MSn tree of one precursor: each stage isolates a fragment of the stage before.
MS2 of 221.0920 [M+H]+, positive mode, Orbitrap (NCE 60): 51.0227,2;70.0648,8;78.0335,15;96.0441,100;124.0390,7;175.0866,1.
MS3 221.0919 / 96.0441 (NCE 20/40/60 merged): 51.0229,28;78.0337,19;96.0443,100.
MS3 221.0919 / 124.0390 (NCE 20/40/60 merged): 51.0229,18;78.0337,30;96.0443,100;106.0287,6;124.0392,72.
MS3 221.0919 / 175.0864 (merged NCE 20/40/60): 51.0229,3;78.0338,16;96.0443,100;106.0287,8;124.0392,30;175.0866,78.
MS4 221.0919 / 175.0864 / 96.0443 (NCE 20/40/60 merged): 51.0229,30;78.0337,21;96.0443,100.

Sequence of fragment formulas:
C11H13N2O3+, minus C6H7NO2 gives C5H6NO+
C11H13N2O3+, minus C5H7NO gives C6H6NO2+
C11H13N2O3+, minus CH2O2 gives C10H11N2O+, minus C5H5N gives C5H6NO+
1. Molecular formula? C11H12N2O3
2. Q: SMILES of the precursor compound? O=C(O)C1CCCN1C(=O)c1ccccn1
